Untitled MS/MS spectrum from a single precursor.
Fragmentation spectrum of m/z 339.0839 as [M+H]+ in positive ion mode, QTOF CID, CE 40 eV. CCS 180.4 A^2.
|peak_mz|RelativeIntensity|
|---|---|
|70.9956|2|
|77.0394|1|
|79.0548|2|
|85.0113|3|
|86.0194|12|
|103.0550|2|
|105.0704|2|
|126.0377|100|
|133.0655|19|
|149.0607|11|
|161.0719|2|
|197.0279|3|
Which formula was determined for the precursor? C15H19N2O3S2+. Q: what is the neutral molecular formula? C15H18N2O3S2. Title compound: N-[(4,5-dimethyl-1,3-thiazol-2-yl)methyl]-2-methyl-2,3-dihydro-1-benzofuran-5-sulfonamide. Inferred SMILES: S(=O)(=O)(NCc1nc(C)c(C)s1)c1ccc2c(c1)CC(C)O2.
